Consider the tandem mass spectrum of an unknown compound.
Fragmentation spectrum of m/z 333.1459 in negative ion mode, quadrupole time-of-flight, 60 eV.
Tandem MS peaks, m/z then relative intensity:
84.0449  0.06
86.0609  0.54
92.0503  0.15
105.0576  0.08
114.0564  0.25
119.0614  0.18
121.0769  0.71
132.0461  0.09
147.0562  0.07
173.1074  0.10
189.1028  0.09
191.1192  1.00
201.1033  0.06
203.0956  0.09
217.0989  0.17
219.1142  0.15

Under [M-H]-, neutral M equals 333.1459 + 1.0073 = 334.1532 Da.
Exam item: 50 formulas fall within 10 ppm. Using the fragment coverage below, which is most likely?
C17H22N2O5 +0.9 ppm, 100%
C10H22N8O3S -1.1 ppm, 100%
C18H18N6O -3.1 ppm, 100%
C11H23N6O4P +4.0 ppm, 100%
C10H19FN8O4 +5.5 ppm, 100%
Tied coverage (C17H22N2O5 / C18H18N6O). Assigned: C17H22N2O5 | +0.9 ppm | RDBE 8
Sub-formulas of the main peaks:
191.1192 C11H15N2O-, loss of C6H6O4
121.0769 C7H9N2-, loss of C10H12O5
119.0614 C7H7N2-, loss of C10H14O5
114.0564 C5H8NO2-, loss of C12H13NO3
86.0609 C4H8NO-, loss of C13H13NO4
Explained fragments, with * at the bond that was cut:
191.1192 *Nc1cccc(CNC(=O)C(*)(C)C)c1
121.0769 *NCc1cccc(N*)c1
119.0614 *NCc1cccc(N*)c1
114.0564 *NC(=O)C1CCCO1
The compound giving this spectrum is 2,2-dimethyl-2-({[3-(oxolane-2-amido)phenyl]methyl}carbamoyl)acetic acid, C17H22N2O5, SMILES N(C(=O)C1CCCO1)c1cccc(CNC(=O)C(C)(C)C(=O)O)c1.
